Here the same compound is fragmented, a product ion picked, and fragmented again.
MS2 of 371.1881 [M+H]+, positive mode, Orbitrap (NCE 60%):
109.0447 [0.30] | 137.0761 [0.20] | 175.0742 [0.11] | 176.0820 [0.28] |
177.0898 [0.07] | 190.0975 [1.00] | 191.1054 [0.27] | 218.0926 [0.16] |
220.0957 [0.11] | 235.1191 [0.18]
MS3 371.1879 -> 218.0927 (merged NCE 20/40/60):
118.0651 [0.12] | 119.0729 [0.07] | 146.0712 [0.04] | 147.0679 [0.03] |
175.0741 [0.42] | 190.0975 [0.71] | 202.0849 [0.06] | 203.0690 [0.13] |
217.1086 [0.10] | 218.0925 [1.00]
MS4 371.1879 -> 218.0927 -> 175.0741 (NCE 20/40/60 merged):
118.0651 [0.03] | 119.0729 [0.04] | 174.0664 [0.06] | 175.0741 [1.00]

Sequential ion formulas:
C20H24FN4O2+ -(C9H12FN)-> C11H12N3O2+ -(C2H3O)-> C9H9N3O+
Which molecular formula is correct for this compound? C20H23FN4O2
What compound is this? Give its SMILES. Cc1nc2c(c(C)c1CC(=O)NC(C)(C)c1ccc(F)cc1)c(=O)[nH]n2C
